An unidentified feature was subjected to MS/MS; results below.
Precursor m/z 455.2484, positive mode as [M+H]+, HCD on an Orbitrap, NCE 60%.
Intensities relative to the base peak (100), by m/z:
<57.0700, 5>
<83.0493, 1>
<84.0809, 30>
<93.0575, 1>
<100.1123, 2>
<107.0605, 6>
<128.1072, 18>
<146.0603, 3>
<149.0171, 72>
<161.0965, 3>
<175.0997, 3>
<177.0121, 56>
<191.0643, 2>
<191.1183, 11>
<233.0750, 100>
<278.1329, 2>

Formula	C25H34N4O2S
Rdbe	11
Smiles	CN(C)CCCCC(=O)Nc1ccc(NC(=S)NC(=O)c2ccc(C(C)(C)C)cc2)cc1
Name	Tenovin-6
